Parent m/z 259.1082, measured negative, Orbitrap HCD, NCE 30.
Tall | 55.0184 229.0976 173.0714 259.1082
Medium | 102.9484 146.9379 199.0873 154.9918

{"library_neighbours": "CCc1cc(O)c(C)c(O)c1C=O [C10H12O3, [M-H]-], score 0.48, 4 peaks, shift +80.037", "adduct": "[M-H]-", "neutral_mass": "260.1161", "candidate_formulas": "C11H20ClF3O (0.0 ppm), C10H20F3O2P (+0.7 ppm), C8H17N6O2P (+1.6 ppm), C14H16N2O3 (-2.4 ppm), C9H16F4N2O2 (+2.6 ppm); 10 CHNOPSFCl formulas within 5 ppm", "formula": "C14H16N2O3", "fragments": "229.0976 C13H13N2O2-, 173.0714 C10H9N2O-, 55.0184 C3H3O-", "neutral_losses": "CH2O (formaldehyde) to 229.0976", "groups": "amide, lactam, benzene ring", "smiles": "CN1Cc2c(NC(=O)C3(C)COC3)cccc2C1=O"}
